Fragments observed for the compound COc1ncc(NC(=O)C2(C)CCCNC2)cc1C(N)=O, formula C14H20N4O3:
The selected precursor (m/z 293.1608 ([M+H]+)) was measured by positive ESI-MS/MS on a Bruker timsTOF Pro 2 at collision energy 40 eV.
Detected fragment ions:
strong (>30%): 98.0972 [C6H12N+]
medium (5-30%): 70.0653 [C4H8N+] 151.0509 [C7H7N2O2+] 168.0772 [C7H10N3O2+]
weak (<5%): 69.0704 [C5H9+] 243.1018 [C13H13N3O2+] 247.1090 [C13H15N2O3+] 258.1229 [C14H16N3O2+]
CCS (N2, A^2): 178.5
